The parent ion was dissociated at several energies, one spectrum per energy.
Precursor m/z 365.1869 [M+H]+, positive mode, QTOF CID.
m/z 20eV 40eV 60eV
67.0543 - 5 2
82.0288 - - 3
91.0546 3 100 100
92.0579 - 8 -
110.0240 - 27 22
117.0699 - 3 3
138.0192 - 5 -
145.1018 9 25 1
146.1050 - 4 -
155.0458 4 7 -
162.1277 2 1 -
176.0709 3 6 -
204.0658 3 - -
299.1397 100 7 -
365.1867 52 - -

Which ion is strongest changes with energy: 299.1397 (C17H19N2O3+) at the low end, 91.0546 (C7H7+) at the high end.
What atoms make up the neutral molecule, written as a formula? C22H24N2O3
Give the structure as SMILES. O=C(CN1C(=O)C2C3C=CC(C3)C2C1=O)NCC1(c2ccccc2)CCC1
